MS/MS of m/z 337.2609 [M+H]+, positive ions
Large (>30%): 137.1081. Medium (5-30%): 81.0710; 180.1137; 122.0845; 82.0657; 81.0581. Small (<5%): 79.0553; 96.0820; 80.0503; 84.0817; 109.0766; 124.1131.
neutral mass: 336.2525
candidate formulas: C18H32N4O2 (+3.3 ppm), C17H36O6 (+7.2 ppm), C13H30F2N8 (-7.5 ppm), C23H32N2 (-8.7 ppm); 11 CHNOPSFCl formulas within 10 ppm
formula: C18H32N4O2
rdbe: 5
smiles: Cc1nn(C)c(C)c1CCNC(=O)N1CCCC1(CO)CC(C)C
instrument: Bruker timsTOF Pro 2
collision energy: 60 eV
ccs: 176.9
